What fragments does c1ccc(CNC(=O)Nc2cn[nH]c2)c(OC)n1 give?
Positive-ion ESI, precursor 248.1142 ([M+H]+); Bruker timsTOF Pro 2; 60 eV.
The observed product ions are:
65.0385 = 25; 67.0536 = 2; 78.0340 = 28 [C5H4N+]; 79.0418 = 6 [C5H5N+]; 80.0496 = 15 [C5H6N+]; 81.0443 = 3; 91.0551 = 3; 92.0495 = 100 [C6H6N+]; 94.0644 = 14 [C6H8N+]; 95.0371 = 7 [C3H3N4+]; 104.0506 = 2 [C7H6N+]; 105.0572 = 2 [C7H7N+]; 108.0436 = 2 [C6H6NO+]; 110.0347 = 3 [C4H4N3O+]; 122.0605 = 7 [C7H8NO+]; 123.0560 = 11 [C6H7N2O+]
CCS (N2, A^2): 157.7
